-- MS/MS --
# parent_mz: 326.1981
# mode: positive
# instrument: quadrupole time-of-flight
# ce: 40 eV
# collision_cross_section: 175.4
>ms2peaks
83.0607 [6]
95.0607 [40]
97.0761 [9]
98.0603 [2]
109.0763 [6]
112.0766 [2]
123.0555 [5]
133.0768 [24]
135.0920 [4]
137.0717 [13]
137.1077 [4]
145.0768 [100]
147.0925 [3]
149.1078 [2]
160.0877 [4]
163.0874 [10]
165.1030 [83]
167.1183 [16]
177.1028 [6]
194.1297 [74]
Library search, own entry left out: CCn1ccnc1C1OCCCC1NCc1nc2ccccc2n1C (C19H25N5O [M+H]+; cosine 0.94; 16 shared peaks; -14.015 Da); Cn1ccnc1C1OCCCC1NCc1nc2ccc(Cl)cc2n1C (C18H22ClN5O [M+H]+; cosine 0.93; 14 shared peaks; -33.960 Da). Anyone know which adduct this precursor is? [M+H]+. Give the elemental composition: C18H23N5O. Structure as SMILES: c12ccccc1nc(CNC1CCCOC1c1nccn1C)n2C.
